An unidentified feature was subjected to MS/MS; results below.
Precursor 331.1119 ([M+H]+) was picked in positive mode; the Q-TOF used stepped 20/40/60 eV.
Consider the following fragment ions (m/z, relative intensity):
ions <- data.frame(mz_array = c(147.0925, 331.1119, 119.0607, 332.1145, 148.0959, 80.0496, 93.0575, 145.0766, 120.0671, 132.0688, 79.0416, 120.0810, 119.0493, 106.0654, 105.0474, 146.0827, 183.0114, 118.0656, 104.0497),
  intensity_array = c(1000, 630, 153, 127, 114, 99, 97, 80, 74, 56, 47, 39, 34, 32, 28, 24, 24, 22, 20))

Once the [M+H]+ adduct is accounted for, M = 331.1119 - 1.0073 = 330.1046 Da.
Accurate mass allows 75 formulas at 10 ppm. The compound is C17H18N2O3S (+2.5 ppm, 10 rings plus double bonds).
Assign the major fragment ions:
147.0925 C9H11N2+, loss of C8H8O3S
145.0766 C9H9N2+, loss of C8H10O3S
132.0688 C8H8N2+, loss of C9H11O3S
120.0810 C8H10N+, loss of C9H9NO3S
119.0607 C7H7N2+, loss of C10H12O3S
119.0493 C8H7O+, loss of C9H12N2O2S
93.0575 C6H7N+, loss of C11H12NO3S
80.0496 C5H6N+, loss of C12H13NO3S
79.0416 C5H5N+, loss of C12H14NO3S
The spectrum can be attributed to 4-[1-(2,3-dihydro-1-benzofuran-5-sulfonyl)pyrrolidin-2-yl]pyridine, C17H18N2O3S, O=S(=O)(c1ccc2c(c1)CCO2)N1CCCC1c1ccncc1.
